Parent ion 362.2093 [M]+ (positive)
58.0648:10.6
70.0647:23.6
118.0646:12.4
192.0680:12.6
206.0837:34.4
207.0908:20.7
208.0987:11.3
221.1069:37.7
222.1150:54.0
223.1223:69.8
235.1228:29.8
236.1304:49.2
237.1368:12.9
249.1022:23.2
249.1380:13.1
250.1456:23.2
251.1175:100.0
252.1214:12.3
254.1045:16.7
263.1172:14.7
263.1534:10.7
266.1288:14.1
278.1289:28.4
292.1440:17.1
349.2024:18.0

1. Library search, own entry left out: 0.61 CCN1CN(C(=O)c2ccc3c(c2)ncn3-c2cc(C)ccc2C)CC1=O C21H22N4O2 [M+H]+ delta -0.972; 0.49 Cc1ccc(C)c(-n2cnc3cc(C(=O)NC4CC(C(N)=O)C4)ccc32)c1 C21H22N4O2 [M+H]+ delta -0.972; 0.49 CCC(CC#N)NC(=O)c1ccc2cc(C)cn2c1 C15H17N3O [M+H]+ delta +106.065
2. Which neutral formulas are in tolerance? C18H31FO6 (-1.7 ppm), C19H32F2O2S (+2.0 ppm), C22H26N4O (-2.2 ppm), C16H31ClF4N2 (-3.7 ppm); 17 CHNOPSFCl formulas within 5 ppm
3. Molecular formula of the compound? C22H26N4O
4. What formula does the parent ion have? C22H26N4O+
5. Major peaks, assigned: 278.1289 C17H16N3O+, 251.1175 C16H15N2O+, 249.1022 C16H13N2O+, 223.1223 C15H15N2+, 222.1150 C15H14N2+, 221.1069 C15H13N2+, 206.0837 C14H10N2+, 70.0647 C4H8N+
6. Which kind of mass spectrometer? Orbitrap ID-X
7. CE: NCE 60
